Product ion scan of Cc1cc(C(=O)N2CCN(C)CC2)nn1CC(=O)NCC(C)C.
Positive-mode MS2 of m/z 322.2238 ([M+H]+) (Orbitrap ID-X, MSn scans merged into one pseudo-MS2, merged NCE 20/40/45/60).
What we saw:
strong (>30%): 322.2238 [C16H28N5O2+] 194.0925 [C9H12N3O2+] 249.1347 [C12H17N4O2+] 123.0552 [C6H7N2O+]
medium (5-30%): 54.0338 [C3H4N+] 72.0443 [C3H6NO+] 98.0838 [C5H10N2+] 97.0759 [C5H9N2+] 99.0916 [C5H11N2+] 111.0916 [C6H11N2+]
weak (<5%): 95.0603 [C5H7N2+] 56.0494 [C3H6N+] 70.0650 [C4H8N+] 167.0452 98.0599 [C5H8NO+] 101.1072 [C5H13N2+]
